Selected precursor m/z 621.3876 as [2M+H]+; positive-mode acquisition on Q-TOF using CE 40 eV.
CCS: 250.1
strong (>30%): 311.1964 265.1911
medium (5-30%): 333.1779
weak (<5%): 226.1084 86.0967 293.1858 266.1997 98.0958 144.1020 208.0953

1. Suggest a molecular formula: C16H26N2O4
2. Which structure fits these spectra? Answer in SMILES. CC(C)CN1CC(C(=O)NC2(C(=O)O)CCCCC2)CC1=O
